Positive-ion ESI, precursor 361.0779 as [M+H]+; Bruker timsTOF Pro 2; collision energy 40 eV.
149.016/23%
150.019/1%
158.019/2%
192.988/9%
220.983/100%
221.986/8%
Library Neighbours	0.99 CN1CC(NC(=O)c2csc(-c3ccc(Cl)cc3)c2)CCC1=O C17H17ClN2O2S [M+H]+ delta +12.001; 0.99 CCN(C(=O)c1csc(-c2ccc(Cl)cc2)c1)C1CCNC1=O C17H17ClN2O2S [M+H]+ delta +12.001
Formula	C18H17ClN2O2S
Groups	amide, lactam, benzene ring, piperidine, thiophene, aryl chloride
Smiles	O=C1CC2CCN(C(=O)c3csc(-c4ccc(Cl)cc4)c3)CC2N1
